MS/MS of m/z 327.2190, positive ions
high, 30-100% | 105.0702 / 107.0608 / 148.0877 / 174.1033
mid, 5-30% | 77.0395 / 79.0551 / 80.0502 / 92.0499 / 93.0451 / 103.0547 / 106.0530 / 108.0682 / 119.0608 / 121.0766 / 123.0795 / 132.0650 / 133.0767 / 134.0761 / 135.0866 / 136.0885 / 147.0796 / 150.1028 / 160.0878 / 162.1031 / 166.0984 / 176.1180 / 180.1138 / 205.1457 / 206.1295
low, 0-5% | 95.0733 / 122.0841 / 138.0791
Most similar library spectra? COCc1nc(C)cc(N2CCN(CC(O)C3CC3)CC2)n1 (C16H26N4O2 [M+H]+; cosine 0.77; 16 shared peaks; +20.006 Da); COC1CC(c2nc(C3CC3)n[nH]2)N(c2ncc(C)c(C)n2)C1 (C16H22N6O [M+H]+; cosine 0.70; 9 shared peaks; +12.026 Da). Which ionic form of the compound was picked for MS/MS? [M+H]+. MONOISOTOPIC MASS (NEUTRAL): 326.2107. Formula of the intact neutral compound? C19H26N4O. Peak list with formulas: 174.1033 C10H12N3+; 148.0877 C8H10N3+; 105.0702 C8H9+. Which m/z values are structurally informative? 77.0395 = phenyl. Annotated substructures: methoxy; tertiary amine; benzene ring; piperazine; pyrimidine. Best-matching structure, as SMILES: COCc1nc(C)cc(N2CCN(CCc3ccccc3)CC2)n1. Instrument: Bruker timsTOF Pro 2. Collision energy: 60 eV.
